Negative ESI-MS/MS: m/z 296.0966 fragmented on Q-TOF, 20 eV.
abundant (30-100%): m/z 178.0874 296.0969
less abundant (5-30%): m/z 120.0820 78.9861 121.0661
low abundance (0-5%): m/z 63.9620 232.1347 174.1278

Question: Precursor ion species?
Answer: [M-H]-
Question: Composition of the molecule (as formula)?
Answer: C14H19NO4S
Question: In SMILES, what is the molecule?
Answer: O=S1(=O)CCC(NC(=O)COc2ccc(C)cc2C)C1
